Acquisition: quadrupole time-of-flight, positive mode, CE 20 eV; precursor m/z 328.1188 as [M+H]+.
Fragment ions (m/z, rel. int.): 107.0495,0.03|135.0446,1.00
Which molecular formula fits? C18H17NO5
What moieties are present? ester; amide; methoxy; benzene ring
Identified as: methyl 4-(3-methoxybenzoyl)-3,4-dihydro-2H-1,4-benzoxazine-2-carboxylate
Connectivity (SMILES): COC(=O)C1CN(C(=O)c2cccc(OC)c2)c2ccccc2O1
